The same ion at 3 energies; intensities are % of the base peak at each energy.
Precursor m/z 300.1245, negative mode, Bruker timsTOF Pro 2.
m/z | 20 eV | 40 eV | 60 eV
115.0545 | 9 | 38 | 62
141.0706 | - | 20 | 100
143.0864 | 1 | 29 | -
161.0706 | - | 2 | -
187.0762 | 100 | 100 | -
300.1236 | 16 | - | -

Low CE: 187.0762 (C12H11O2-) most intense. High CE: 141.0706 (C11H9-) most intense.
adduct: [M-H]-
fragments: 187.0762 C12H11O2-; 143.0864 C11H11-; 141.0706 C11H9-; 115.0545 C9H7-
formula: C17H19NO4
smiles: O=C(O)C1COCCN1C(=O)C1CC12CCc1ccccc12
